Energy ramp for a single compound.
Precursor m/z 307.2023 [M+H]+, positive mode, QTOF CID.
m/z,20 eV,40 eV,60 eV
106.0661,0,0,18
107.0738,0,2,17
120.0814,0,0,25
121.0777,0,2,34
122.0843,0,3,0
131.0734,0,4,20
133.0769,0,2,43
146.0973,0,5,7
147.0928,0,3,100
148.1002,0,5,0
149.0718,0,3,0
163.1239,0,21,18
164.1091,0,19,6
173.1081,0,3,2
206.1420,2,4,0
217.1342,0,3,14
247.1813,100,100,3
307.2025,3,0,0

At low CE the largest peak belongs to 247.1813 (C15H23N2O+); by high CE, 147.0928 (C9H11N2+) is largest.
{"fragments": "247.1813 C15H23N2O+, 217.1342 C13H17N2O+, 164.1091 C10H14NO+, 163.1239 C10H15N2+, 147.0928 C9H11N2+, 133.0769 C8H9N2+, 131.0734 C9H9N+, 121.0777 C7H9N2+", "formula": "C17H26N2O3", "smiles": "CC(C)(C)C(=O)Nc1cc(NC(CC)C(=O)OC)ccc1C", "name": "methyl 2-{[3-(2,2-dimethylpropanamido)-4-methylphenyl]amino}butanoate"}
